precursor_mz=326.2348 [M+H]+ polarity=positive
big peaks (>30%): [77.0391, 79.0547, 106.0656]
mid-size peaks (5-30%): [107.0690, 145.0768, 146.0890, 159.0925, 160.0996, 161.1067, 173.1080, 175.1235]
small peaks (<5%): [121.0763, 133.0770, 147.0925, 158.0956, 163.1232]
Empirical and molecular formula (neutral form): C19H27N5. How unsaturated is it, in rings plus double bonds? 9. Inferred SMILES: Cc1ccc(CNc2nccc(C(C)(C)C)n2)c(N2CCCC2)n1. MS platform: Bruker timsTOF Pro 2. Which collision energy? 60 eV.
